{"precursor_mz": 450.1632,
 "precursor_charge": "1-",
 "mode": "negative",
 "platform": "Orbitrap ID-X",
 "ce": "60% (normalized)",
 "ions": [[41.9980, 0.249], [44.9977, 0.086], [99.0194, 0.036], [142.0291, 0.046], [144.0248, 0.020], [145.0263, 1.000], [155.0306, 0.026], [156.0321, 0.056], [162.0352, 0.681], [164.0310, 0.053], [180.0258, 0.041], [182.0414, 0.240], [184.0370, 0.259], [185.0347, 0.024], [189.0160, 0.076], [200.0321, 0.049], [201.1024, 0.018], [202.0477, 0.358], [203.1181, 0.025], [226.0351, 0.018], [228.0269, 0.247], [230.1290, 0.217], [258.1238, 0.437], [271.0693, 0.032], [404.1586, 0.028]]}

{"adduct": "[M+HCOO]-", "neutral_mass": "405.1664", "candidate_formulas": "C13H24ClN9O4 (+2.5 ppm), C11H26ClF2N9OS (+3.0 ppm), C21H22F3N3O2 (-3.5 ppm), C13H24ClF4N7O (-4.2 ppm); 58 CHNOPSFCl formulas within 5 ppm", "formula": "C21H22F3N3O2", "fragments": "258.1238 C14H16N3O2-, 230.1290 C13H16N3O-, 41.9980 CNO-", "diagnostic_ions": "41.9980 = cyanate", "smiles": "O=C(CNC(=O)c1cccc(C(F)(F)F)c1)NC1CCN(Cc2ccccc2)C1"}
